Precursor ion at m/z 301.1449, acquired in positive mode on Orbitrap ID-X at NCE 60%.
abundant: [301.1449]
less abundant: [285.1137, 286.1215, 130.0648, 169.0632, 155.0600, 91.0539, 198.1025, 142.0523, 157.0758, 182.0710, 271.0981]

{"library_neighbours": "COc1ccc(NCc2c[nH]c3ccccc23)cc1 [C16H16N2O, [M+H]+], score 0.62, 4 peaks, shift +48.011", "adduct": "[M+H]+", "neutral_mass": "300.1375", "formula": "C19H16N4", "precursor_ion": "C19H17N4+", "groups": "benzene ring, imidazole, pyrimidine", "smiles": "Cc1ccc(-n2c(C)nc3ncnc(-c4ccccc4)c32)cc1", "name": "8-methyl-7-(4-methylphenyl)-6-phenyl-7H-purine"}
